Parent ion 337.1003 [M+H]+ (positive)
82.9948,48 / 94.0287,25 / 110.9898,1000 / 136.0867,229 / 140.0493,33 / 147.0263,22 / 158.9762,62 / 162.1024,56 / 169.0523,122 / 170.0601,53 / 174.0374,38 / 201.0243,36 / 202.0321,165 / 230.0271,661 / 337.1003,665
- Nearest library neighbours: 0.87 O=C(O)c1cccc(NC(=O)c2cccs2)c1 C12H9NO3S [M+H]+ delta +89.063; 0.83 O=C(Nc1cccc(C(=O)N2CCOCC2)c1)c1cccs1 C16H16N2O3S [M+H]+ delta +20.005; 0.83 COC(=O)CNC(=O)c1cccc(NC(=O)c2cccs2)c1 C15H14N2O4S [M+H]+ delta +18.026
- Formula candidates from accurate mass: C19H16N2O2S (-0.7 ppm), C17H18FO4P (+1.0 ppm), C16H14F2N2O4 (+2.6 ppm); 45 CHNOPSFCl formulas within 5 ppm
- MolecularFormula: C19H16N2O2S
- Annotate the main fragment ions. 230.0271 C12H8NO2S+, 202.0321 C11H8NOS+, 174.0374 C10H8NS+, 110.9898 C5H3OS+, 82.9948 C4H3S+
- What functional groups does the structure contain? amide; benzene ring; thiophene
- Tentative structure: Cc1cccc(NC(=O)c2cccc(NC(=O)c3cccs3)c2)c1
- Instrument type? Orbitrap ID-X, MSn scans merged into one pseudo-MS2
- Which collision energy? NCE 15/20/30/40/60 merged
